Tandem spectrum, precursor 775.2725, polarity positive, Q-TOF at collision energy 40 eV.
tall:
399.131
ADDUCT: [2M+Na]+
FORMULA: C17H20F4N2O3
RDBE: 7
